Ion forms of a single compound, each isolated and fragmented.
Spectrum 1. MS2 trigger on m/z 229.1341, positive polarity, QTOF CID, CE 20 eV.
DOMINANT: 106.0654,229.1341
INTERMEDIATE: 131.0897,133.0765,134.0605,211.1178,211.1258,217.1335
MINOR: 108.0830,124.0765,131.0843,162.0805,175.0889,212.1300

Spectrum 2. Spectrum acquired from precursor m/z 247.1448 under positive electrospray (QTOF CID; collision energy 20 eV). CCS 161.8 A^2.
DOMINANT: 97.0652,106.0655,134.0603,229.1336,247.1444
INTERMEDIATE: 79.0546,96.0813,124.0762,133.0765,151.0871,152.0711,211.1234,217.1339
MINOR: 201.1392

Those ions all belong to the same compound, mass 246.1374 from 229.1341 as [M+H-H2O]+, 246.1375 from 247.1448 as [M+H]+.
1. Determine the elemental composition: C14H18N2O2
2. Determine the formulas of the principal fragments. from the [M+H]+ precursor, 229.1336 C14H17N2O+, 134.0603 C8H8NO+, 106.0655 C7H8N+, 97.0652 C6H9O+, 96.0813 C6H10N+
3. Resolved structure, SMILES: C=CC1OCCC1NC(=O)c1cc(CC)ccn1
